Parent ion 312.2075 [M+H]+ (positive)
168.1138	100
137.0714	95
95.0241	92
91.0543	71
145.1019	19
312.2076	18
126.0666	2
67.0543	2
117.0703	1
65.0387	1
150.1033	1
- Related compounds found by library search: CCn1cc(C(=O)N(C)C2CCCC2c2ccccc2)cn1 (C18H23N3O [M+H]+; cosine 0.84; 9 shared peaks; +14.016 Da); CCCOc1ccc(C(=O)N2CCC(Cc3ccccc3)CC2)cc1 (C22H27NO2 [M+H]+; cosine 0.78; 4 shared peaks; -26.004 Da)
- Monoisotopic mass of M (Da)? 311.1998
- Give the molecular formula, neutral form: C19H25N3O
- Ion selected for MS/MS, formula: C19H26N3O+
- Any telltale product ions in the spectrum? 91.0543 = benzyl/tropylium
- Canonical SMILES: C1CCC(N(C)C(=O)c2ccn(C(C)C)n2)C1c1ccccc1
- What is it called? N-methyl-N-(2-phenylcyclopentyl)-1-(propan-2-yl)-1H-pyrazole-3-carboxamide
- Instrument: Bruker timsTOF Pro 2
- Energy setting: stepped 20/40/60 eV
- CCS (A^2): 174.6
